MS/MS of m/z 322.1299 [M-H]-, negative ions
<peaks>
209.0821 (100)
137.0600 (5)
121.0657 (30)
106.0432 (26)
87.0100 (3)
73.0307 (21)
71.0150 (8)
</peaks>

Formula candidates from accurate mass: C16H21NO6 (+0.9 ppm), C17H25NOS2 (-1.8 ppm), C17H17N5O2 (-3.2 ppm), C7H20F3N7O2S (+6.3 ppm), C12H22F5NOS (+9.1 ppm); 35 CHNOPSFCl formulas within 10 ppm. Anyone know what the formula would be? C16H21NO6. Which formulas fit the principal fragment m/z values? 137.0600 C8H9O2-, 121.0657 C8H9O-, 106.0432 C7H6O-, 73.0307 C3H5O2-, 71.0150 C3H3O2-. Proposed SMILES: COc1cccc(COC(C)C(=O)N2CCOCC2C(=O)O)c1. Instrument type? Bruker timsTOF Pro 2. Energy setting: 40 eV. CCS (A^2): 172.9.
